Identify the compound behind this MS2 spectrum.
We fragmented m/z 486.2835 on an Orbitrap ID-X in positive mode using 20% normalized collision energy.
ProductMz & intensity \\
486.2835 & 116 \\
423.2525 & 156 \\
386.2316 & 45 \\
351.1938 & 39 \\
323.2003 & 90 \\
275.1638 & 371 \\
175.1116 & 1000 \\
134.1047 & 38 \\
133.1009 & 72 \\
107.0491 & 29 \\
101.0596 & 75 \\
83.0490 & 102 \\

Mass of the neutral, [M+NH4]+ basis: 486.2835 - 18.0338 = 468.2497 Da
There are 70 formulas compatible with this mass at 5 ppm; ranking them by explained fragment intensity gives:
C22H37N4O5P -1.0 ppm, 96%
C23H37ClN4O4 -1.4 ppm, 96%
C28H36O6 -3.2 ppm, 96%
C24H32N6O4 +2.5 ppm, 92%
Equal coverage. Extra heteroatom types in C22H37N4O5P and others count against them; C28H36O6 stands (-3.2 ppm, RDBE 11).
Product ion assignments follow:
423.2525 C27H35O4+, loss of CH5NO2
351.1938 C23H27O3+, loss of C5H13NO3
323.2003 C22H27O2+, loss of C6H13NO4
275.1638 C17H23O3+, loss of C11H17NO3
175.1116 C12H15O+, loss of C16H25NO5
133.1009 C10H13+, loss of C18H27NO6
101.0596 C5H9O2+, loss of C23H31NO4
83.0490 C5H7O+, loss of C23H33NO5
Is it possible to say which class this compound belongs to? Benzene and substituted derivatives / Diphenylmethanes
Assigned: clinofibrate / C28H36O6 / CCC(C)(Oc1ccc(C2(c3ccc(OC(C)(CC)C(=O)O)cc3)CCCCC2)cc1)C(=O)O
